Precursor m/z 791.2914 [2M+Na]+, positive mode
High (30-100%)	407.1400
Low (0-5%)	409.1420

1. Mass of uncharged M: 384.1508
2. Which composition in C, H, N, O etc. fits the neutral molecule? C21H24N2O3S
3. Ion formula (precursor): C42H48N4NaO6S2+
4. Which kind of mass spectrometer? Bruker timsTOF Pro 2
5. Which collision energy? 20 eV
6. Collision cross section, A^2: 272.2
